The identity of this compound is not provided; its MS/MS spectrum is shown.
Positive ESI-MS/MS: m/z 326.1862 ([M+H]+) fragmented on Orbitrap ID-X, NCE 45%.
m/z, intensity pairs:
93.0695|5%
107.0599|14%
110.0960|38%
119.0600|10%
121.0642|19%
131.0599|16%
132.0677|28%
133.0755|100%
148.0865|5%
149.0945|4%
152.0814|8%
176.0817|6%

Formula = C19H23N3O2
Smiles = CC(C)c1ccc(OCC(=O)NC2CN(c3ccccn3)C2)cc1
